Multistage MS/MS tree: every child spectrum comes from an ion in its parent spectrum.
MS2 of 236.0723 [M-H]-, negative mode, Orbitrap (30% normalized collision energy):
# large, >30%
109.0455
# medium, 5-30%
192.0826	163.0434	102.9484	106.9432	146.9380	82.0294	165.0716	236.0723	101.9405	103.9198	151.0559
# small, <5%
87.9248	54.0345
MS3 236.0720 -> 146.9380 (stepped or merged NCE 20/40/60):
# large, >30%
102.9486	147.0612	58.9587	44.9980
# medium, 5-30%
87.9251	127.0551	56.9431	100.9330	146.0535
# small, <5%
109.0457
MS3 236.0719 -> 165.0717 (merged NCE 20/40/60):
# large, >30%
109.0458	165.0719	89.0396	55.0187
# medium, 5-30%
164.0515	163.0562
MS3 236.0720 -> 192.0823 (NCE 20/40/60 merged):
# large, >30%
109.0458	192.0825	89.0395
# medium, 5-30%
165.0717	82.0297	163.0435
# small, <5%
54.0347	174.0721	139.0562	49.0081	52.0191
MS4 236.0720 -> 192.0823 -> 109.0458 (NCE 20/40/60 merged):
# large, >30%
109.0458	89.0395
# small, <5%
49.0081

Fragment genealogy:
C12H11FNO3- -(CO2)-> C11H11FNO- -(C4H5NO)-> C7H6F-
- Predicted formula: C12H12FNO3
- Proposed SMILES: Cc1cc(F)cc(C(=O)NC2(C(=O)O)CC2)c1
